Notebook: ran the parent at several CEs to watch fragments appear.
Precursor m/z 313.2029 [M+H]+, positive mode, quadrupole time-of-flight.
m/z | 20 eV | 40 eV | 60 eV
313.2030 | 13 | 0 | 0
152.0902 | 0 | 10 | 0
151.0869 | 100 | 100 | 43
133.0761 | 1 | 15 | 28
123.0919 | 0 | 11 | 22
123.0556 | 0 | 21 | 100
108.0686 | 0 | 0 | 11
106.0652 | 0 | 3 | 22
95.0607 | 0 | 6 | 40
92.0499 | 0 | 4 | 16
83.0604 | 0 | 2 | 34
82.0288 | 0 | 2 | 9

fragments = 151.0869 C8H11N2O+, 133.0761 C8H9N2+, 123.0919 C7H11N2+, 108.0686 C6H8N2+, 106.0652 C7H8N+, 95.0607 C5H7N2+, 92.0499 C6H6N+, 83.0604 C4H7N2+
formula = C18H24N4O
smiles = CC(C)c1nn(C)cc1C(=O)N1CC(N)C(c2ccccc2)C1
